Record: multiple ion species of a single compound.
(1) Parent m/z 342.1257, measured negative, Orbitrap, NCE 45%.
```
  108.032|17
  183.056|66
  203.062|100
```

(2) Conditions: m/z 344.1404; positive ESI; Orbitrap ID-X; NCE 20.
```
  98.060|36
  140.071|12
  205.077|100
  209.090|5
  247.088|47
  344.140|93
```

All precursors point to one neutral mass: 343.1330 from 342.1257 as [M-H]-, 343.1331 from 344.1404 as [M+H]+.
Which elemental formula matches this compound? C18H18FN3O3. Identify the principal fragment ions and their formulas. from the [M-H]- precursor, 203.062 C14H7N2-, 183.056 C11H7N2O-, 108.032 C5H4N2O-. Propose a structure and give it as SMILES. O=C(CC1CCCC(=O)N1)Nc1ccc(Oc2ccccc2F)nc1.
